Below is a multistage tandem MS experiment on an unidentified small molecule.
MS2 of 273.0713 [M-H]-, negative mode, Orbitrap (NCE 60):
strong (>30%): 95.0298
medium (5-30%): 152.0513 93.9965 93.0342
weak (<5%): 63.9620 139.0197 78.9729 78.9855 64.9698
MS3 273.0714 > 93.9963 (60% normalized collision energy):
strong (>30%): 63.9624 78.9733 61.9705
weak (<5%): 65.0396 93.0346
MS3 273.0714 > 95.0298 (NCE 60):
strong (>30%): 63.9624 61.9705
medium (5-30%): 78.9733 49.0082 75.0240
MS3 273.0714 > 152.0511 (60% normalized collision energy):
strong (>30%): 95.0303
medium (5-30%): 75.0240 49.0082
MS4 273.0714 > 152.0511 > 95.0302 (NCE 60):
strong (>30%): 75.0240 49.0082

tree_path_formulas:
C11H14FN2O3S- -(C10H10FNO)-> CH4NO2S-
C11H14FN2O3S- -(C5H10N2O3S)-> C6H4F-
Q: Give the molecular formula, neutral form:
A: C11H15FN2O3S
Q: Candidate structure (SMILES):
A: C(CN(C)C(=O)c1ccc(F)cc1)NS(C)(=O)=O
